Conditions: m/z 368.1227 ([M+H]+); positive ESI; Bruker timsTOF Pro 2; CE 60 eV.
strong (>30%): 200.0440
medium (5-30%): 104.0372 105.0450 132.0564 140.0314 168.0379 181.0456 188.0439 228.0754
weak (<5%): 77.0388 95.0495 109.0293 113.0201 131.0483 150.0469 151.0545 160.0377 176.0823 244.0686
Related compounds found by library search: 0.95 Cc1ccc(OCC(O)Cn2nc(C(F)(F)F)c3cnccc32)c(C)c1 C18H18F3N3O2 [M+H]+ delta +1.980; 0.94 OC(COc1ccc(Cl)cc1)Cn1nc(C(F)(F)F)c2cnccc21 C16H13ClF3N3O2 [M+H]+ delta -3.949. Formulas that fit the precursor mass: C17H16F3N3O3 (+2.9 ppm), C19H17N3O5 (-3.8 ppm), C11H25Cl2F2N5S (-5.9 ppm), C10H22FNO12 (+7.7 ppm); 103 CHNOPSFCl formulas within 10 ppm. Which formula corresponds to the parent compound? C17H16F3N3O3. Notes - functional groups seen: alcohol, methoxy, benzene ring, pyridine, pyrazole, trifluoromethyl. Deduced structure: COc1ccc(OCC(O)Cn2nc(C(F)(F)F)c3cnccc32)cc1.
